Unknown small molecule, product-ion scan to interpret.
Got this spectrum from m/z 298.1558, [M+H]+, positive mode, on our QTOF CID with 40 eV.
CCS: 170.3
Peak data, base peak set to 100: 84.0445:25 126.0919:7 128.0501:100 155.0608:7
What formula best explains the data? C17H19N3O2. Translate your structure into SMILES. CC(C)N1CCC(NC(=O)c2nccc3ccccc23)C1=O.
